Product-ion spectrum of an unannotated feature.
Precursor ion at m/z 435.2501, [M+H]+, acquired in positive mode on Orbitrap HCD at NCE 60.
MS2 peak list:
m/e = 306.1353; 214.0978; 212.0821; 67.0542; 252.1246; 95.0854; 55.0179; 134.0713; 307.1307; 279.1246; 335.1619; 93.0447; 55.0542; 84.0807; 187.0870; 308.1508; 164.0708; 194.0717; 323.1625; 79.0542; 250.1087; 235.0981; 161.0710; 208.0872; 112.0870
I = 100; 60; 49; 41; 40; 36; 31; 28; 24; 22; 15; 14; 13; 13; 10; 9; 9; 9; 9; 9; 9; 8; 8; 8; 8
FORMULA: C24H30N6O2
SMILES: c1(N2CCCCC2CCO)cc(Nc2cccc(NC(=O)C=C)c2)n2ncc(CC)c2n1
NAME: CDK12-IN-E9
